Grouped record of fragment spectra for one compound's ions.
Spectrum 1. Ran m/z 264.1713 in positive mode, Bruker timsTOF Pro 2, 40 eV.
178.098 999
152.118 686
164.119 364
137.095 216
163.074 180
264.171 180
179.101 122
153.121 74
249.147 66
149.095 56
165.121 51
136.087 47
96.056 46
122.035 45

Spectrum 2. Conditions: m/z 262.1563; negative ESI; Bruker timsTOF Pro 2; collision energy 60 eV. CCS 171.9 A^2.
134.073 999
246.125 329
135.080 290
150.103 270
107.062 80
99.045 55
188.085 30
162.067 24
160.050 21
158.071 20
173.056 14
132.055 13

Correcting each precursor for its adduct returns 263.1640 from 264.1713 as [M+H]+; 263.1636 from 262.1563 as [M-H]-.
Which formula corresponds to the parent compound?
C14H21N3O2
Main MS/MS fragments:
from the [M+H]+ precursor, 249.147 C13H19N3O2+, 178.098 C9H12N3O+, 164.119 C9H14N3+, 152.118 C8H14N3+, 136.087 C7H10N3+
Identify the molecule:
N-(2-tert-butylpyrimidin-5-yl)oxane-3-carboxamide
Structure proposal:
CC(C)(C)c1ncc(NC(=O)C2CCCOC2)cn1
